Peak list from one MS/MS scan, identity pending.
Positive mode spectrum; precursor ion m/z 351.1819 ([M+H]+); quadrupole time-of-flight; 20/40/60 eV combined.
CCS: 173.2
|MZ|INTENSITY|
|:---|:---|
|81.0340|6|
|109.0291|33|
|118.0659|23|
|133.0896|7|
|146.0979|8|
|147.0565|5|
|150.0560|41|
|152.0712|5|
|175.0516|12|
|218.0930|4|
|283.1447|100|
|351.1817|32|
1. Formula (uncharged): C20H22N4O2
2. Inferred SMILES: CC1Cc2ccccc2N1Cc1occc1C(=O)NCCn1ccnc1
